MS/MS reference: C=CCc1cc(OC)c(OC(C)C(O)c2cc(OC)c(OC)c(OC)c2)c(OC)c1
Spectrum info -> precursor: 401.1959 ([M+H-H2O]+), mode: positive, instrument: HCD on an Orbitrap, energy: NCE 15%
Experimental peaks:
>30% | 193.0860
5-30% | 208.1097; 223.0969
